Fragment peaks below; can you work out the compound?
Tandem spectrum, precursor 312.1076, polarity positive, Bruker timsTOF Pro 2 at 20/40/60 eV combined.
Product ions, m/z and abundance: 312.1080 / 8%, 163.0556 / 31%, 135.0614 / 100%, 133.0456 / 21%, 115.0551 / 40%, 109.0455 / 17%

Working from [M+H]+: M = 312.1076 - 1.0073 = 311.1003 Da.
Elemental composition C15H18FNO3S (+3.8 ppm, RDBE 7), picked from 39 formulas within 10 ppm.
Assign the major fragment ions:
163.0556 C10H8FO+, loss of C5H11NO2S
135.0614 C9H8F+, loss of C6H11NO3S
133.0456 C9H6F+, loss of C6H13NO3S
109.0455 C7H6F+, loss of C8H13NO3S; fluorobenzyl
Annotation: c1c(F)cccc1C1(C(=O)NC2CCS(=O)(=O)C2C)CC1, C15H18FNO3S
